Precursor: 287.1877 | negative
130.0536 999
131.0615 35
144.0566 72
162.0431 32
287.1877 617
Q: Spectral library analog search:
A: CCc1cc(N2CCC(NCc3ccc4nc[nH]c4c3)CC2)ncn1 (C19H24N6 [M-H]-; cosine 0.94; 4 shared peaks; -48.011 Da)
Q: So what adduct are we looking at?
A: [M-H]-
Q: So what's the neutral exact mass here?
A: 288.1950
Q: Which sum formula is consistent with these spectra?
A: C16H24N4O
Q: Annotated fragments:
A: 144.0566 C8H6N3-, 131.0615 C8H7N2-, 130.0536 C8H6N2-
Q: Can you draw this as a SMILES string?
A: COCCN1CCC(NCc2ccc3nc[nH]c3c2)CC1
Q: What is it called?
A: N-[(1H-1,3-benzodiazol-5-yl)methyl]-1-(2-methoxyethyl)piperidin-4-amine
Q: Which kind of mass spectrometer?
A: Orbitrap ID-X, MSn scans merged into one pseudo-MS2
Q: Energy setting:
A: merged NCE 20/40/45/60
